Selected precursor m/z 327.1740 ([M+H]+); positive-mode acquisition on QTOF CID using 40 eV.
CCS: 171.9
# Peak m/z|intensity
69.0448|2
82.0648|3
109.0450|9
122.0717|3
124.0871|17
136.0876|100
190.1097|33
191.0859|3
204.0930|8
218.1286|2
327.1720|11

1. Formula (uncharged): C17H19FN6
2. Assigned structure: Fc1cccc(CNc2cnn(Cc3nnc4n3CCCC4)c2)c1
